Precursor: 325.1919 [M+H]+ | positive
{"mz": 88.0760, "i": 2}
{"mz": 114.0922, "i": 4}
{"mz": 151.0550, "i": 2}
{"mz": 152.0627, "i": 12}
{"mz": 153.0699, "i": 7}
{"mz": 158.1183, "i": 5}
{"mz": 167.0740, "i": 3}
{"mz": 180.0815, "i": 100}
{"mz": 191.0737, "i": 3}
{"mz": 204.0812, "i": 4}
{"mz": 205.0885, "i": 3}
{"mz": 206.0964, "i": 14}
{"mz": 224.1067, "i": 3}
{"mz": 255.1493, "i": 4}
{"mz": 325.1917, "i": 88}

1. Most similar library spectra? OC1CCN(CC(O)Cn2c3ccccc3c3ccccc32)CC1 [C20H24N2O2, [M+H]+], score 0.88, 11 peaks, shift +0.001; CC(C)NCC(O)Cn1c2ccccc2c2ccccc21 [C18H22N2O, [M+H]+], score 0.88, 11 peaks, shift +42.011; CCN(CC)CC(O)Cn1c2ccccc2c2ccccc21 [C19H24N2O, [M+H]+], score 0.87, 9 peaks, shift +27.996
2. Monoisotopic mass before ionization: 324.1838
3. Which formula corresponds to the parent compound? C20H24N2O2
4. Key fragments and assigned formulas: 255.1493 C16H19N2O+, 206.0964 C15H12N+, 205.0885 C15H11N+, 204.0812 C15H10N+, 180.0815 C13H10N+, 167.0740 C12H9N+, 158.1183 C8H16NO2+, 114.0922 C6H12NO+
5. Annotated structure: CN(CC(O)Cn1c2ccccc2c2ccccc21)C1CC(O)C1
6. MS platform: Bruker timsTOF Pro 2
7. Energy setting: stepped 20/40/60 eV
8. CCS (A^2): 172.1
